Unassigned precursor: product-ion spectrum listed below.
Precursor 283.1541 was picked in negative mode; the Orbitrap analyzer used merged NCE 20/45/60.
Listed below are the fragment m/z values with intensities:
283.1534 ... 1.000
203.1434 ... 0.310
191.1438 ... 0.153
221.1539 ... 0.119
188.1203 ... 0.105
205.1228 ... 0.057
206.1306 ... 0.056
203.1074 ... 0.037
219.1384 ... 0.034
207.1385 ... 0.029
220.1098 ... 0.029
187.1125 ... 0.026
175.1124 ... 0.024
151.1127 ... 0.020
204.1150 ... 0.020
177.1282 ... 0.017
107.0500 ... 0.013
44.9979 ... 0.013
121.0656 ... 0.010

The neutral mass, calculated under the [M-H]- assumption, is 283.1541 + 1.0073 = 284.1614 Da.
With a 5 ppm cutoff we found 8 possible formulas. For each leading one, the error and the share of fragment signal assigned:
C10H25ClN4O3 -0.5 ppm, 64%
C16H25FOS +1.3 ppm, 63%
C15H24O5 -3.5 ppm, 94%
Since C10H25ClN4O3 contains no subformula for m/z 203.1434, and C15H24O5 yields C14H19O-, the latter is preferred.
C15H24O5 explains the most fragment signal, so it is taken as the formula (-3.5 ppm, 4 rings plus double bonds).
Interpreting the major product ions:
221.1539 C14H21O2-, loss of CH2O3
205.1228 C13H17O2-, loss of C2H6O3
203.1434 C14H19O-, loss of CH4O4
191.1438 C13H19O-, loss of C2H4O4
188.1203 C13H16O-, loss of C2H7O4
Rough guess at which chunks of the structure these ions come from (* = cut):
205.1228 *C1=CC(O)C2C(C)(C)CCCC2(C)C1(*)O
It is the C15H24O5 compound drawn as CC1(C)CCCC2(C)C1C(O)C=C(CO)C2(O)C(=O)O.
